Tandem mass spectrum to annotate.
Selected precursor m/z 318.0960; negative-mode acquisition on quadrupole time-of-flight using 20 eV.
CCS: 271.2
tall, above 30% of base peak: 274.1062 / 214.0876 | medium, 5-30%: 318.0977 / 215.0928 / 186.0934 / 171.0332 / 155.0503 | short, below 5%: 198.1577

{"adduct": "[M-H]-", "neutral_mass": "319.1031", "precursor_ion": "C14H15F3NO4-", "fragments": "274.1062 C13H15F3NO2-, 215.0928 C11H12F3N-, 214.0876 C13H12NO2-, 171.0332 C7H6FNO3-", "neutral_losses": "CO2 (carbon dioxide) to 274.1062", "formula": "C14H16F3NO4", "rdbe": "6", "groups": "carboxylic acid; amide; pyrrolidine; furan; trifluoromethyl", "smiles": "CC(C)c1ccoc1C(=O)N1CCC(C(=O)O)(C(F)(F)F)C1"}
